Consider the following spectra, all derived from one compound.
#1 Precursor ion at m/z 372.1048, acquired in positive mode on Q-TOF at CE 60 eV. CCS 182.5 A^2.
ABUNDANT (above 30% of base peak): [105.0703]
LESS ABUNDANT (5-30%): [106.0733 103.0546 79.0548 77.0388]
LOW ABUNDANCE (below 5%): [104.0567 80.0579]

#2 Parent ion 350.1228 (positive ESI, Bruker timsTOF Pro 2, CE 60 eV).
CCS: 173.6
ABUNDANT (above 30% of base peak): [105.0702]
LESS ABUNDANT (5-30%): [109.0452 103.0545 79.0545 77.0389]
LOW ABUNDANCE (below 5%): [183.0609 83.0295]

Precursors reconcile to 349.1156 from 372.1048 as [M+Na]+; 349.1155 from 350.1228 as [M+H]+.
- Identify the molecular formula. C18H20FNO3S
- Fragment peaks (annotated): from the [M+H]+ precursor, 109.0452 C7H6F+, 105.0702 C8H9+, 103.0545 C8H7+, 79.0545 C6H7+, 77.0389 C6H5+
- SMILES: Cc1ccccc1CS(=O)(=O)CC(=O)N(C)Cc1ccccc1F
- What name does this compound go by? N-[(2-fluorophenyl)methyl]-N-methyl-2-[(2-methylphenyl)methanesulfonyl]acetamide
